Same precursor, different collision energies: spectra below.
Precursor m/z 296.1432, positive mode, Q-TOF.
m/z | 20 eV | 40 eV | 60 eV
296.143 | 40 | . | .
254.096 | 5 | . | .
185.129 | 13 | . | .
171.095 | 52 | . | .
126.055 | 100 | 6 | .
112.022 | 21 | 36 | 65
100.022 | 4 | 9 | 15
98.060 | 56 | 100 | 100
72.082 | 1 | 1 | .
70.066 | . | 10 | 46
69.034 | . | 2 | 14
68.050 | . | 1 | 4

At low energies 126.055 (C6H8NO2+) dominates the spectrum; 98.060 (C5H8NO+) does so at high energies.
Ion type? [M+H]+. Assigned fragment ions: 185.129 C9H17N2O2+; 171.095 C8H15N2S+; 126.055 C6H8NO2+; 112.022 C5H6NS+; 100.022 C4H6NS+; 98.060 C5H8NO+; 70.066 C4H8N+; 69.034 C4H5O+. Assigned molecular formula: C14H21N3O2S. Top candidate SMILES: CC(C)N(CCc1nccs1)C(=O)CN1CCCC1=O. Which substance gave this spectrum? 2-(2-oxopyrrolidin-1-yl)-N-(propan-2-yl)-N-[2-(1,3-thiazol-2-yl)ethyl]acetamide.
